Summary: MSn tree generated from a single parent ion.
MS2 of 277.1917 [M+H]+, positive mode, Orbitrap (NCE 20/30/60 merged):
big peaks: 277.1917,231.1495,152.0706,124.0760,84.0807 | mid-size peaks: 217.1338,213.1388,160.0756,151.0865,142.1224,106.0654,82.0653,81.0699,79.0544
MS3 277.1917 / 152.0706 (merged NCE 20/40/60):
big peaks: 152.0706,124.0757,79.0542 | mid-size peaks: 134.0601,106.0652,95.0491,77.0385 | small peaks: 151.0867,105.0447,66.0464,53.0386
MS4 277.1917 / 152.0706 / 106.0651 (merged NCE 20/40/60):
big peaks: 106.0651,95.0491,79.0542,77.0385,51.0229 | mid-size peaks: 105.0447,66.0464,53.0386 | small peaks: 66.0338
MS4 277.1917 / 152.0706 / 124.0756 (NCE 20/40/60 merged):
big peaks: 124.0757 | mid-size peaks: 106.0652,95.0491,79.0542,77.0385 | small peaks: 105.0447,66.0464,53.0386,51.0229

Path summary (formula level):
C16H25N2O2+, minus C8H15N gives C8H10NO2+, minus CH2O2 gives C7H8N+
C16H25N2O2+, minus C8H15N gives C8H10NO2+, minus CO gives C7H10NO+
formula	C16H24N2O2
smiles	CCOC1CCCCC1NC(=O)c1ncc(C)cc1C
